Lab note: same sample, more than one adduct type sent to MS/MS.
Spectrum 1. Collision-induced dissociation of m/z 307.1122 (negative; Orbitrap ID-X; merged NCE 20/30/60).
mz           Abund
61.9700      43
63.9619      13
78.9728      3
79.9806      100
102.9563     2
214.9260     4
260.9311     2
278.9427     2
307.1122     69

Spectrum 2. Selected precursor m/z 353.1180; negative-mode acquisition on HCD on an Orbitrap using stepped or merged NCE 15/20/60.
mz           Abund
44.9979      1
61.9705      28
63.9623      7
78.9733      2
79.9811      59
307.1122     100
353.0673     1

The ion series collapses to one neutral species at 308.1195 from 307.1122 as [M-H]-; 308.1198 from 353.1180 as [M+HCOO]-.
What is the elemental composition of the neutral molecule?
C15H20N2O3S
Assigned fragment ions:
from the [M-H]- precursor, 79.9806 H2NO2S-, 78.9728 HNO2S-, 63.9619 O2S-, 61.9700 NOS-
Canonical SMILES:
c1ccc(C2(C(=O)N3CCC(S(N)(=O)=O)C3)CC2)cc1C
